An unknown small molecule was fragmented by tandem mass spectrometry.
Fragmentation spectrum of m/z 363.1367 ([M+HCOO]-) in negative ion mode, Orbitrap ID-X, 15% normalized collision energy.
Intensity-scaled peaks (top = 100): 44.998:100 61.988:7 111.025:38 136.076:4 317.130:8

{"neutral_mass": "318.1380", "precursor_ion": "C18H20FN2O5-", "formula": "C17H19FN2O3", "groups": "methoxy; urea; benzene ring; aryl fluoride", "smiles": "COc1ccc(C)cc1NC(=O)NCCOc1ccc(F)cc1"}
